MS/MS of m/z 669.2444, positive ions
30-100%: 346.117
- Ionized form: [2M+Na]+
- neutral_monoisotopic_mass: 323.1270
- So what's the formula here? C18H17N3O3
- Fragment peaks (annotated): 346.117 C18H17N3NaO3+
- Instrument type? Bruker timsTOF Pro 2
- Which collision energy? 20 eV
- Collision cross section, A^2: 240.5
